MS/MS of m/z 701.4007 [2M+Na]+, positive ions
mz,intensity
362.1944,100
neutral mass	339.2059
formula	C19H25N5O
fragments	362.1944 C19H25N5NaO+
instrument	Bruker timsTOF Pro 2
collision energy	stepped 20/40/60 eV
ccs	270.3
